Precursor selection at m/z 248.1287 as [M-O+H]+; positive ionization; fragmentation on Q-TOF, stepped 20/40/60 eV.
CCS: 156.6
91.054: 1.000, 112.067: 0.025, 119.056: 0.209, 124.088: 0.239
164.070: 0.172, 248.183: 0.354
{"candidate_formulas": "C14H17NO4 (+2.2 ppm), C7H14F5N5 (-2.3 ppm), C15H13N5 (-2.9 ppm), C15H18FNS (+7.4 ppm); 15 CHNOPSFCl formulas within 10 ppm", "formula": "C14H17NO4", "precursor_ion": "C14H18NO3+", "fragments": "164.070 C9H10NO2+; 91.054 C7H7+", "groups": "carboxylic acid, amide, benzene ring", "smiles": "c1cc(C(=O)O)ccc1CN(C)C(=O)C1CCOC1"}
